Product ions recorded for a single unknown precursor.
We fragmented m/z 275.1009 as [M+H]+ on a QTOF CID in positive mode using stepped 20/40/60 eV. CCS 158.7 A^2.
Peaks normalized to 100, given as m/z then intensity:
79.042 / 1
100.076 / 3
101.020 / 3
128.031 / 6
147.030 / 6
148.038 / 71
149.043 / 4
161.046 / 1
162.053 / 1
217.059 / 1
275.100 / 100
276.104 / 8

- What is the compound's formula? C12H13F3N2O2
- Write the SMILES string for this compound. CC1CN(C(=O)c2ccncc2C(F)(F)F)CCO1
